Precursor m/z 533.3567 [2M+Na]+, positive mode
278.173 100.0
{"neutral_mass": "255.1834", "formula": "C14H25NO3", "fragments": "278.173 C14H25NNaO3+", "instrument": "Bruker timsTOF Pro 2", "collision_energy": "40 eV", "ccs": "235.4"}
